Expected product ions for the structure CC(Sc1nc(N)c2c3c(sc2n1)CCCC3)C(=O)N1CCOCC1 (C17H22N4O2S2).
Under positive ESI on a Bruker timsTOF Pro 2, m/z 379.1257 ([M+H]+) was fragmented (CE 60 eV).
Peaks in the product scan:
peak_mz, height, annotation
114.0927, 59, C6H12NO+
150.0379, 47, 
171.0920, 25, 
172.0998, 20, 
177.0488, 620, 
178.0650, 219, 
203.0641, 24, 
204.0611, 135, 
205.0806, 999, 
221.0212, 36, C10H9N2S2+
236.0315, 22, C10H10N3S2+
264.0635, 266, C12H14N3S2+
